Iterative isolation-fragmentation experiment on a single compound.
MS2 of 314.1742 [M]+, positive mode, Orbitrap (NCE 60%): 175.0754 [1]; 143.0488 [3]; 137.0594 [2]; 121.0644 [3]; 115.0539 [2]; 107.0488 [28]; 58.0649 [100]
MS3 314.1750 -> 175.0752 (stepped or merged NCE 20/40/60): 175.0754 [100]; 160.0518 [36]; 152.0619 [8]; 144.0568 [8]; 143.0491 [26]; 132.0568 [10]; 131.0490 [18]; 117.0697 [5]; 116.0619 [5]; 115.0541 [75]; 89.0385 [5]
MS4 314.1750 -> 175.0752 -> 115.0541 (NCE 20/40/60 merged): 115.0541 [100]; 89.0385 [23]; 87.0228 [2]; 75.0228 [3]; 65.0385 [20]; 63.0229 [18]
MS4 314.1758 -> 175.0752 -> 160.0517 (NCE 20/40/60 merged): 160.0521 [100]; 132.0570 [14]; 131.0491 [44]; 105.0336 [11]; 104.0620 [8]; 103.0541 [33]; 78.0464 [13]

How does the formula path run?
C19H24NO3+ -(C8H13NO)-> C11H11O2+ -(C2H4O2)-> C9H7+
C19H24NO3+ -(C8H13NO)-> C11H11O2+ -(CH3)-> C10H8O2+
Q: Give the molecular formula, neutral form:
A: C19H24NO3+
Q: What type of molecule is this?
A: Organoheterocyclic compounds / Isoquinolines and derivatives
Q: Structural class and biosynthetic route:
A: Alkaloids > Tyrosine alkaloids > Isoquinoline alkaloids
Q: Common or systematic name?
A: Magnocurarine
Q: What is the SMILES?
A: c12cc(OC)c(O)cc1C(Cc1ccc(O)cc1)[N+](C)(C)CC2
Q: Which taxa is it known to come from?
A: Lindera megaphylla, Lindera angustifolia
